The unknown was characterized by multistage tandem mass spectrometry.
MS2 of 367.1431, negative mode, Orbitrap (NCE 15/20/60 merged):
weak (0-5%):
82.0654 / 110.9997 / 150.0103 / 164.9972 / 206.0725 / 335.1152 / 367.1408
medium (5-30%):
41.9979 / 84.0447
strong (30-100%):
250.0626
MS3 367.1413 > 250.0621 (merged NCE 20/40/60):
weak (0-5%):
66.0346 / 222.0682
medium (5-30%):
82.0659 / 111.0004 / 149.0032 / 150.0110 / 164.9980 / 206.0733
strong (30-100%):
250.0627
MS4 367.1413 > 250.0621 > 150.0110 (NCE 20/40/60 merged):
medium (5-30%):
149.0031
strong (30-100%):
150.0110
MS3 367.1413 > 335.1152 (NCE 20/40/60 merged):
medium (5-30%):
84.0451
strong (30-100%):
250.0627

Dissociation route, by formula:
C18H24ClN2O4- -(C5H11NO2)-> C13H13ClNO2- -(C5H8O2)-> C8H5ClN-
C18H24ClN2O4- -(CH4O)-> C17H20ClN2O3-
Precursor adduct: [M-H]-. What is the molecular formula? C18H25ClN2O4. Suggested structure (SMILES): N(C(=O)c1ccc(Cl)cc1)C(CC(C)C)C(=O)NCCCC(=O)OC.
